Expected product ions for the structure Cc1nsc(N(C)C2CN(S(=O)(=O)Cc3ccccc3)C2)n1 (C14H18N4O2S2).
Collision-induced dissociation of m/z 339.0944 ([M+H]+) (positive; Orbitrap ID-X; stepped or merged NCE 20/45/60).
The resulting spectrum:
Low [0-5%]: [55.042 [C3H5N+] 102.001 [C3H4NOS+] 129.035 [C4H7N3S+] 148.043 [C5H10NO2S+] 175.032 [C9H7N2S+] 176.028 183.070 [C7H11N4S+] 191.051]
Mid [5-30%]: [56.049 [C3H6N+] 113.017 [C4H5N2S+] 114.025 [C4H6N2S+] 164.028 [C7H6N3S+] 190.043 231.037 [C7H11N4OS2+]]
High [30-100%]: [91.054 [C7H7+] 154.043 [C6H8N3S+] 155.051 [C6H9N3S+] 339.094 [C14H19N4O2S2+]]
